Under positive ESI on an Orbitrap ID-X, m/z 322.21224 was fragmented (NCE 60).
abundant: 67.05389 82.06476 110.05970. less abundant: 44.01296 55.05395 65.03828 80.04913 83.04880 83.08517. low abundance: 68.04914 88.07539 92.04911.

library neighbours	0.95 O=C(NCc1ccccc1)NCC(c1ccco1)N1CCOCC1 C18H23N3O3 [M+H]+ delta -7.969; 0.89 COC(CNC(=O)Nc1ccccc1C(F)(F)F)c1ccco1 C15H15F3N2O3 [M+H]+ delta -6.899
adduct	[M+H]+
formula	C17H27N3O3
groups	tertiary amine; urea; morpholine; furan
smiles	O=C(NCC(c1ccco1)N1CCOCC1)NC1CCCCC1
